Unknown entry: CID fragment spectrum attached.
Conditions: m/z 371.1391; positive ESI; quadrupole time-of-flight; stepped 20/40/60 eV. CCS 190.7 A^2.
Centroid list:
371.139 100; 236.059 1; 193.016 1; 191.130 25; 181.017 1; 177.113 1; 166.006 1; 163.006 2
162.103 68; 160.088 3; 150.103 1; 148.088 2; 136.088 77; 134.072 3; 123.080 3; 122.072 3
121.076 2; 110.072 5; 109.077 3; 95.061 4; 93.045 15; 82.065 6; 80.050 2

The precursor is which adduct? [M+H]+
Monoisotopic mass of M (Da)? 370.1309
m/z 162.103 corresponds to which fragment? C9H12N3+
Molecular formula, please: C18H19ClN6O
In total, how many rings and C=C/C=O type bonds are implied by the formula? 12
Functional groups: tertiary amine, aniline nitrogen, benzene ring, piperazine, pyrimidine, aryl chloride
Putative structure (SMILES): Cc1nccc(N2CCN(Cc3nc4ccc(Cl)cc4c(=O)[nH]3)CC2)n1
